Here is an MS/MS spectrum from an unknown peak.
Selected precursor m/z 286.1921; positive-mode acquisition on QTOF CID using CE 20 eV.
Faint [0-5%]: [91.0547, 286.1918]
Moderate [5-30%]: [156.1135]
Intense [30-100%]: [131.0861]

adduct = [M+H]+
diagnostic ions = 91.0547 = benzyl/tropylium
formula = C17H23N3O
smiles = CC(=Cc1ccccc1)CN1CCC2C(C1)NC(=O)N2C
